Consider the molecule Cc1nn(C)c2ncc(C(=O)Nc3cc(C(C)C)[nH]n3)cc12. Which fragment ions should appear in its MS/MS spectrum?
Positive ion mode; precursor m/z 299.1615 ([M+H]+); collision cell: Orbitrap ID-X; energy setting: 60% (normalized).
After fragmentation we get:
174.066 100 C9H8N3O+
164.081 39
148.086 15 C8H10N3+
146.071 14 C8H8N3+
119.060 13
265.120 10 C14H13N6+
110.034 9 C4H4N3O+
119.049 8
105.044 7 C6H5N2+
281.151 7 C15H17N6+
56.049 6
92.049 5 C6H6N+
